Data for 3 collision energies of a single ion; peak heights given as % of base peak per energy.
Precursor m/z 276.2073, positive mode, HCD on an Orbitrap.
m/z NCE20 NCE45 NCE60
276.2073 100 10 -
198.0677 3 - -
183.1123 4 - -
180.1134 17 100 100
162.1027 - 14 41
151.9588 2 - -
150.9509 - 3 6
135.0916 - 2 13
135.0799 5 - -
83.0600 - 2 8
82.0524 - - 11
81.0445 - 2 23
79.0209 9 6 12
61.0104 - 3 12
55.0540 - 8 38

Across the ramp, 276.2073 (C16H26N3O+) is the base peak at the low end and 180.1134 (C9H14N3O+) at the high end.
1. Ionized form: [M+H-H2O]+
2. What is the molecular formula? C16H27N3O2
3. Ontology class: Organic acids and derivatives > Carboxylic acids and derivatives > Amino acids, peptides, and analogues
4. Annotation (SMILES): CC1CCC(n2cnc(CC(CCCN)C(=O)O)c2)CC1
5. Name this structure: (S)-5-Amino-2-((1-(trans-4-methylcyClohexyl)-1H-imidazol-4-yl)methyl)pentanoic acid
